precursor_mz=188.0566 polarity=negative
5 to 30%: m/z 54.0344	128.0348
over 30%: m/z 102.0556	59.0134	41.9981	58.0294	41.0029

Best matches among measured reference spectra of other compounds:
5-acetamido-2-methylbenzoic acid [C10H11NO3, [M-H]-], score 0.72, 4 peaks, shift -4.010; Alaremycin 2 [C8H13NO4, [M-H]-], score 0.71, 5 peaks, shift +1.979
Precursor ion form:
[M-H]-
How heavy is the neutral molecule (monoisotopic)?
189.0637
Molecular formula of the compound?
C7H11NO5
Composition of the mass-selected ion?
C7H10NO5-
Neutral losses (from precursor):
C5H7NO3 (pyroglutamic acid) to 59.0134
How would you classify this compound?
Organic acids and derivatives > Carboxylic acids and derivatives > Amino acids, peptides, and analogues
Assign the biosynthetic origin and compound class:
Amino acids and Peptides / Small peptides
Can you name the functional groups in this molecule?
carboxylic acid; amide
Translate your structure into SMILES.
CC(=O)NC(CCC(=O)O)C(=O)O
What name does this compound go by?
N-Acetyl-L-glutamic acid
Which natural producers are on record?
Homo sapiens, Phaseolus vulgaris, Caenorhabditis elegans
Instrument:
Orbitrap ID-X
CE:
60% (normalized)
